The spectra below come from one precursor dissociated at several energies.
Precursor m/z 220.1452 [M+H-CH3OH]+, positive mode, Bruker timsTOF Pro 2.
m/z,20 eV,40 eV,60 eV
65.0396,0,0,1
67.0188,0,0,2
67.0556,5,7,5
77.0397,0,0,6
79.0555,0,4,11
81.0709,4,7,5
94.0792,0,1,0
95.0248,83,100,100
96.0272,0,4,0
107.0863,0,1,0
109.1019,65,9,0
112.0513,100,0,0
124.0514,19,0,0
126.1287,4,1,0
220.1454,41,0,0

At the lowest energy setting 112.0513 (C4H6N3O+) is the base peak; at the highest, 95.0248 (C4H3N2O+) is.
Predicted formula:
C13H21N3O2
Enter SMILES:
COC1(CNC(=O)c2cc[nH]n2)CCC(C)CC1
